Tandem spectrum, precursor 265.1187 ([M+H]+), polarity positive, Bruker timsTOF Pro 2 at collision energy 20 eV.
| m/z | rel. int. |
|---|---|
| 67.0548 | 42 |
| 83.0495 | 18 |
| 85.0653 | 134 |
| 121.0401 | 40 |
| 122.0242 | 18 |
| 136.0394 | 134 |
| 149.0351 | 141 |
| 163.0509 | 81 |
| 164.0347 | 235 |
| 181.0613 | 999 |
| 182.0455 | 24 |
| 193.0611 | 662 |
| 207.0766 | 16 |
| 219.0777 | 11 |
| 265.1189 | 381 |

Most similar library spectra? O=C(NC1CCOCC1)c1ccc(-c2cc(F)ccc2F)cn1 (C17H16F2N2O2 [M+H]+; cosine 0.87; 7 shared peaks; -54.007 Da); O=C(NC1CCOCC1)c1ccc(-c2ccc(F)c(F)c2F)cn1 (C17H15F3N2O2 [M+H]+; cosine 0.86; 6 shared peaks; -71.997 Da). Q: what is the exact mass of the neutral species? 264.1110. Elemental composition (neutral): C13H16N2O4. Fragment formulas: 193.0611 C9H9N2O3+; 181.0613 C8H9N2O3+; 164.0347 C8H6NO3+; 163.0509 C8H7N2O2+; 149.0351 C7H5N2O2+; 136.0394 C7H6NO2+; 85.0653 C5H9O+; 67.0548 C5H7+. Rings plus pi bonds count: 7. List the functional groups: ester; amide; methoxy; pyridine. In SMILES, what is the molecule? COC(=O)c1cccc(C(=O)NC2CCOCC2)n1.
